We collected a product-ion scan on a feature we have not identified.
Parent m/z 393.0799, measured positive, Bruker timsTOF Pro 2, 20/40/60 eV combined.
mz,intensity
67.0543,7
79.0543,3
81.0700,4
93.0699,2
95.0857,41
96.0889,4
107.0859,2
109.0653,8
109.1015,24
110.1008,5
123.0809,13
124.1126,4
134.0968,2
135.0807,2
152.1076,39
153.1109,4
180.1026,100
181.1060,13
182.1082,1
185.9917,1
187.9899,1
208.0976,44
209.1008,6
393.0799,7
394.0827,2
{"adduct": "[M+H]+", "fragments": "208.0976 C11H14NO3+, 180.1026 C10H14NO2+, 152.1076 C9H14NO+, 109.1015 C8H13+, 95.0857 C7H11+", "formula": "C18H21BrN2O3", "groups": "amide; imide; benzene ring; aryl bromide", "smiles": "Cc1ccc(NC(=O)CN2C(=O)CC3(CCCCC3)C2=O)cc1Br"}
